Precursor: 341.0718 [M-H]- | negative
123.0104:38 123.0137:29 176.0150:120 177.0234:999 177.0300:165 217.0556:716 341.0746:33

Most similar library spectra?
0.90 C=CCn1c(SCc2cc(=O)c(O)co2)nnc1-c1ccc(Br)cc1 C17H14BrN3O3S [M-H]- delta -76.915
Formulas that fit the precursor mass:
C16H14N4O3S (+1.2 ppm), C11H21Cl2N4O2P (+3.4 ppm), C18H15ClN2O3 (+5.7 ppm); 102 CHNOPSFCl formulas within 10 ppm
Formula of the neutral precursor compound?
C16H14N4O3S
What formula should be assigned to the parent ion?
C16H13N4O3S-
Q: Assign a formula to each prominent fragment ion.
217.0556 C10H9N4S-, 177.0234 C7H5N4S-, 123.0104 C6H3O3-
Present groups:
thioether, pyridine
Structural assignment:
C=CCn1c(SCc2cc(=O)c(O)co2)nnc1-c1ccncc1
Instrument:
Bruker timsTOF Pro 2
CE:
20 eV
CCS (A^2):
177.2
